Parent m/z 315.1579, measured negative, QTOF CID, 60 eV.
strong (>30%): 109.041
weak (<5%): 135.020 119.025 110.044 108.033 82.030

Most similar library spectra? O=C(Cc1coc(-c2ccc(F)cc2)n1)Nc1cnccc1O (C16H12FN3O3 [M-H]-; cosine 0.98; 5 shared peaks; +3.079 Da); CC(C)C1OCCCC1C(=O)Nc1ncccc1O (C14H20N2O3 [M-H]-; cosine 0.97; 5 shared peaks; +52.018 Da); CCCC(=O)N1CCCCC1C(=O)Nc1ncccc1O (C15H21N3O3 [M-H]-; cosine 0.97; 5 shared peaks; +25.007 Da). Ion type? [M-H]-. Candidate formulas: C15H20N6O2 (+1.3 ppm), C17H26F2OS (-6.5 ppm), C10H26FN4O4P (-7.6 ppm), C13H19F3N6 (+9.0 ppm); 31 CHNOPSFCl formulas within 10 ppm. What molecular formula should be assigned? C15H20N6O2. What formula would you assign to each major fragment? 135.020 C6H3N2O2-; 109.041 C5H5N2O-. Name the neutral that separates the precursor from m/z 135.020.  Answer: C9H16N4. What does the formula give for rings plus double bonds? 9. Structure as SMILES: CC1(C)CC1C(=O)Nc1ncccc1OCCCc1nn[nH]n1.
